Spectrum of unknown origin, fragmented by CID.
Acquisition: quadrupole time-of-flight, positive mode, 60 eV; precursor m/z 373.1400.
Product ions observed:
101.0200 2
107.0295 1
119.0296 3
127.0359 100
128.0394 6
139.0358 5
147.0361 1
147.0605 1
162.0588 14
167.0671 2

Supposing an [M+H]+ ion, M works out to 373.1400 - 1.0073 = 372.1327 Da.
Of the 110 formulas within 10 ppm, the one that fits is C17H22F2N2O3S (+2.2 ppm, RDBE 7).
What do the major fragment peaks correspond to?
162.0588 C6H12NO2S+, loss of C11H11F2NO
139.0358 C8H5F2+, loss of C9H18N2O3S
127.0359 C7H5F2+, loss of C10H18N2O3S
Assign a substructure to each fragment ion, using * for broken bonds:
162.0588 *CN(C)C1CCS(=O)(=O)C1
Confirmed: c1cc(F)c(C2(NC(=O)CN(C)C3CCS(=O)(=O)C3)CCC2)c(F)c1 (C17H22F2N2O3S).
